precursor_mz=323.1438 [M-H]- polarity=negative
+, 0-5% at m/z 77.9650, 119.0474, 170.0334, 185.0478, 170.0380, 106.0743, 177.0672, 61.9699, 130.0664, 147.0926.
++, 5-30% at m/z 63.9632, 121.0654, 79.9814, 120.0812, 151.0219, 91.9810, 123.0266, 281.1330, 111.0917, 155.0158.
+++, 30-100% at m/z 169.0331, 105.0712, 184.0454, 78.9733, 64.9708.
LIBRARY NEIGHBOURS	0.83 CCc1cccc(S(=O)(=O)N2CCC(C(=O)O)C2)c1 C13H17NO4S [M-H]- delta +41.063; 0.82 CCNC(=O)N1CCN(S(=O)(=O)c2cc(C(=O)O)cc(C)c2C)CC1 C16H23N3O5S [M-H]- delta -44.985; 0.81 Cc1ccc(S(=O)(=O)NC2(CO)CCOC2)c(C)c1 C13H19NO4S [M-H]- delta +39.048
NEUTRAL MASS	324.1508
FORMULA	C16H24N2O3S
FRAGMENTS	184.0454 C8H10NO2S-, 169.0331 C8H9O2S-, 121.0654 C8H9O-, 105.0712 C8H9-, 79.9814 H2NO2S-, 78.9733 HNO2S-, 64.9708 HO2S-, 63.9632 O2S-
GROUPS	amide; sulfonamide; benzene ring; piperidine
SMILES	CC(=O)N1CCC(CNS(=O)(=O)c2cc(C)ccc2C)CC1
NAME	N-[(1-acetylpiperidin-4-yl)methyl]-2,5-dimethylbenzene-1-sulfonamide
INSTRUMENT	Bruker timsTOF Pro 2
COLLISION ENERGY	60 eV
CCS	181.7
